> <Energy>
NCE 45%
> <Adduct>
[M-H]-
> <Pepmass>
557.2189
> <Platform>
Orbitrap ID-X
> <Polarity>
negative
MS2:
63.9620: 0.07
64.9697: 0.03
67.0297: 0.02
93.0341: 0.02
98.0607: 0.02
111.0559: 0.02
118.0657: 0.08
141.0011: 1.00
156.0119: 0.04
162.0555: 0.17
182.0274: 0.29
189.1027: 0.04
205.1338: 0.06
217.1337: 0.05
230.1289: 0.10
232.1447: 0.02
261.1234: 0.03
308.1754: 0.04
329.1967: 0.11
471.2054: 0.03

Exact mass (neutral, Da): 558.2261
Formula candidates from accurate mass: C26H34N6O6S (+0.2 ppm), C26H32ClFN8O3 (-1.5 ppm), C28H41Cl2FN2O2S (+2.1 ppm), C32H35N2O5P (-3.9 ppm), C22H35F5N6OS2 (+5.0 ppm); 258 CHNOPSFCl formulas within 5 ppm
Which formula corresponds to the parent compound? C26H34N6O6S
Assign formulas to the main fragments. 182.0274 C8H8NO2S-; 162.0555 C9H8NO2-; 141.0011 C6H5O2S-
Proposed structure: NC(N)=NCCCCC(=O)Nc1ccc(CC(NC(=O)C2CCCN2S(=O)(=O)c2ccccc2)C(=O)O)cc1
